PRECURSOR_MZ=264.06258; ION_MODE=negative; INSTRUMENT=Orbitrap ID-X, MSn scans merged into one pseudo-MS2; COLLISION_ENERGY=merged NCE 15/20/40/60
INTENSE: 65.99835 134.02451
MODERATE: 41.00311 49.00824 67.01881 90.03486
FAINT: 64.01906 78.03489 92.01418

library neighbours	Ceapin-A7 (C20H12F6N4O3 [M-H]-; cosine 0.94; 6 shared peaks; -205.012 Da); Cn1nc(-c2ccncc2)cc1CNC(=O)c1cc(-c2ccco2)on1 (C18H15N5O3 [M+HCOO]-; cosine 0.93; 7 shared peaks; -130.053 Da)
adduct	[M-H]-
candidate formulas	C11H11N3O5 (-0.1 ppm), C11H17ClFNOS (-1.8 ppm), C6H14F3N3O3S (-3.5 ppm), C8H12FN3O6 (-4.4 ppm), C6H11F4N3O4 (+4.9 ppm); 13 CHNOPSFCl formulas within 5 ppm
formula	C11H11N3O5
precursor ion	C11H10N3O5-
rdbe	8
smiles	NC(=O)C(O)CNC(=O)c1cc(-c2ccco2)on1
name	3-{[5-(furan-2-yl)-1,2-oxazol-3-yl]formamido}-2-hydroxypropanamide
